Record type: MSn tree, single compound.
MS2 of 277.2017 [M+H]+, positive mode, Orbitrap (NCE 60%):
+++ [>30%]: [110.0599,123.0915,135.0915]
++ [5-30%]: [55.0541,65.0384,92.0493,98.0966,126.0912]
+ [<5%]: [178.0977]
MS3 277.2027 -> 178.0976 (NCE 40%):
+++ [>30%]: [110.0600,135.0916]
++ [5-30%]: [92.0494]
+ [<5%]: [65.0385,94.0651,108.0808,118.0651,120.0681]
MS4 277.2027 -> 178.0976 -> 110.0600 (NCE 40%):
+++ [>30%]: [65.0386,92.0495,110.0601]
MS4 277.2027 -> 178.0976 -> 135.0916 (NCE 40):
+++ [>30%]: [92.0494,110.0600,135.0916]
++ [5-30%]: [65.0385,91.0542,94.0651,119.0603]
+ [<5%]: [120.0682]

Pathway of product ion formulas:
C15H25N4O+ -(C6H13N)-> C9H12N3O+ -(C3H4N2)-> C6H8NO+
C15H25N4O+ -(C6H13N)-> C9H12N3O+ -(CHNO)-> C8H11N2+
Q: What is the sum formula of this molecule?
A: C15H24N4O
Q: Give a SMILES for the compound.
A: CN(C)c1ncccc1CNC(=O)N1CCCCCC1
